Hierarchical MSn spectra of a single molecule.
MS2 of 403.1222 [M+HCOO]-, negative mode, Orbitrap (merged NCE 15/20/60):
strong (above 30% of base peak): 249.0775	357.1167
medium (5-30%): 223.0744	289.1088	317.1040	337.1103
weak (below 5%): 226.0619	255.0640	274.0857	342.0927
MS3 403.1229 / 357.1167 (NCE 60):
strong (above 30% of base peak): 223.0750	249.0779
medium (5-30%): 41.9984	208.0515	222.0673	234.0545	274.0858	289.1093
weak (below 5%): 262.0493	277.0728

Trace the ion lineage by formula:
C19H17F2N4O4-, minus CH2O2 gives C18H15F2N4O2-
{"formula": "C18H16F2N4O2", "smiles": "Cn1c(=O)[nH]c2ncc(-c3cccc(C(=O)NC4(C(F)F)CC4)c3)cc21", "name": "N-[1-(difluoromethyl)cyclopropyl]-3-{1-methyl-2-oxo-1H,2H,3H-imidazo[4,5-b]pyridin-6-yl}benzamide"}
